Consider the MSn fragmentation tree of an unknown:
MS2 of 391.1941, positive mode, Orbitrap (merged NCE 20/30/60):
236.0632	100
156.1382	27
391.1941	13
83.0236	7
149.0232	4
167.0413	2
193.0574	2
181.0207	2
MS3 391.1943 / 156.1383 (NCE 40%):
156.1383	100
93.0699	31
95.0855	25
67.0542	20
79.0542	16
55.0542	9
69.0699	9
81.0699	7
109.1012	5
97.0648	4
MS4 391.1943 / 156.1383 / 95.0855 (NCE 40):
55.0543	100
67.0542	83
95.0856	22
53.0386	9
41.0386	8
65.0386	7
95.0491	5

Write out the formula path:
C20H25F2N4O2+, minus C11H7F2N3O gives C9H18NO+, minus C2H7NO gives C7H11+
ADDUCT	[M+H]+
FORMULA	C20H24F2N4O2
SMILES	Cn1nc(-c2ccc(F)cc2F)cc1NC(=O)N1CCCC2(CCOCC2)C1
